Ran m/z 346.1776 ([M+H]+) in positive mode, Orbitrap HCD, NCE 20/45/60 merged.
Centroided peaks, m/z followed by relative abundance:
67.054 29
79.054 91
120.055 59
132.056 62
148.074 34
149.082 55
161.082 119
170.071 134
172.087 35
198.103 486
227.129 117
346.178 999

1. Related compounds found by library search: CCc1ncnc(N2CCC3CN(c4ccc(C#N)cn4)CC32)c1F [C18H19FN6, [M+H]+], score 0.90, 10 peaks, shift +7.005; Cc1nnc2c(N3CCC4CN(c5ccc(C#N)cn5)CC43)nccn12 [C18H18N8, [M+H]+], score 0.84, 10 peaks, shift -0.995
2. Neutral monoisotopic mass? 345.1702
3. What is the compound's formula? C19H19N7
4. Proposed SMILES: c12cccnc1n(C)c(N1CCC3CN(c4ccc(C#N)cn4)CC31)n2
